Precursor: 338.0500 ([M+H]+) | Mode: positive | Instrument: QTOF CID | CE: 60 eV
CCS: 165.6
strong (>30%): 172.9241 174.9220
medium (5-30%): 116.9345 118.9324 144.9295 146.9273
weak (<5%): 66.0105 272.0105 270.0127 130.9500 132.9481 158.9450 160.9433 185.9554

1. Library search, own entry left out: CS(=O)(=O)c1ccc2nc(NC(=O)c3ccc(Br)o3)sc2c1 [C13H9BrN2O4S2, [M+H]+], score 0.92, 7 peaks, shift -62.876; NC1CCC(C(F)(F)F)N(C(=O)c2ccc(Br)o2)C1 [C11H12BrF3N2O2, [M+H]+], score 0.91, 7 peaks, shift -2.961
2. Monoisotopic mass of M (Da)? 337.0426
3. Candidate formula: C14H16BrN3O2
4. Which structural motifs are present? amide, piperidine, furan, pyrazole, aryl bromide
5. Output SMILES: O=C(c1ccc(Br)o1)N1CCCCC1Cn1cccn1
6. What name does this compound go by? 1-(5-bromofuran-2-carbonyl)-2-[(1H-pyrazol-1-yl)methyl]piperidine
